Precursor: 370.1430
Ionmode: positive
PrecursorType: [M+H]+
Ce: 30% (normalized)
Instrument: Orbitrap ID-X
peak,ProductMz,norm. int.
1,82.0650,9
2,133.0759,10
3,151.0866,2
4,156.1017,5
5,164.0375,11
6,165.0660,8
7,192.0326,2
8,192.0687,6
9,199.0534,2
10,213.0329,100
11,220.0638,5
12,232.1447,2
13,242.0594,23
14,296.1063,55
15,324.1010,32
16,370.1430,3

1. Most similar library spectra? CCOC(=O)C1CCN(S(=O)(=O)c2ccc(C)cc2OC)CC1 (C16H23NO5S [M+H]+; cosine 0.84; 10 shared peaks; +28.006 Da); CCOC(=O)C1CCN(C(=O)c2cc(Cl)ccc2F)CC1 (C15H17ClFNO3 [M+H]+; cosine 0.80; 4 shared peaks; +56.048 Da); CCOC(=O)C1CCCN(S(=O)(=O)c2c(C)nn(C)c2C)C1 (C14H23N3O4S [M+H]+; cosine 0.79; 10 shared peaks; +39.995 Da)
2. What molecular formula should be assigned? C16H23N3O5S
3. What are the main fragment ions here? 324.1010 C14H18N3O4S+, 296.1063 C13H18N3O3S+, 242.0594 C9H12N3O3S+, 213.0329 C8H9N2O3S+, 192.0687 C7H14NO3S+, 164.0375 C5H10NO3S+, 133.0759 C8H9N2+, 82.0650 C5H8N+
4. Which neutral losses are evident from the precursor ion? C2H6O (ethanol) to 324.1010
5. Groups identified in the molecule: ester; lactam; sulfonamide; piperidine
6. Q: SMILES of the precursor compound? CCOC(=O)C1CCN(S(=O)(=O)c2cc3n(c2)CCCNC3=O)CC1
7. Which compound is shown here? ETHYL 1-({1-OXO-1H,2H,3H,4H,5H-PYRROLO[1,2-A][1,4]DIAZEPIN-8-YL}SULFONYL)PIPERIDINE-4-CARBOXYLATE
